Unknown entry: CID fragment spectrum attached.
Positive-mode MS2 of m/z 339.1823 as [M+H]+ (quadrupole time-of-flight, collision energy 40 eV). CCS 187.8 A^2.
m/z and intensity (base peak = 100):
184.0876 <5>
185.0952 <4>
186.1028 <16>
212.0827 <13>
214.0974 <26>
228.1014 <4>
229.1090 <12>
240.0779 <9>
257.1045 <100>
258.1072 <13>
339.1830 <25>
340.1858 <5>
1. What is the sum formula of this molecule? C19H22N4O2
2. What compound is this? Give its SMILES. Cc1nn(C)c2nc(-c3ccco3)cc(C(=O)NC3CCCCC3)c12
